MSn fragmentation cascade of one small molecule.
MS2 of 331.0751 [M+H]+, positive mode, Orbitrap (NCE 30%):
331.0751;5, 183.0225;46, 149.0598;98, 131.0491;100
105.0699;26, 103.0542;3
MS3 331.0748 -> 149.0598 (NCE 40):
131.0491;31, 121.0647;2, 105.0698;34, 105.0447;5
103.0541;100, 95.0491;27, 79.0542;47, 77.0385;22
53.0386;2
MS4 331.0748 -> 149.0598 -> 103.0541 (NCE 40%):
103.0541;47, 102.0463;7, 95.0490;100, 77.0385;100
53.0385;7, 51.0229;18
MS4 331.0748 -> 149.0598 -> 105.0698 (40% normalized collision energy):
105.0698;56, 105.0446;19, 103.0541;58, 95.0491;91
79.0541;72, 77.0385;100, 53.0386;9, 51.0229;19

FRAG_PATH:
C16H15N2O4S+ -(C7H6N2O2S)-> C9H9O2+ -(CH2O2)-> C8H7+
C16H15N2O4S+ -(C7H6N2O2S)-> C9H9O2+ -(CO2)-> C8H9+
FORMULA	C16H14N2O4S
SMILES	c1(C(=O)O)cccc(CCNS(=O)(=O)c2ccccc2C#N)c1
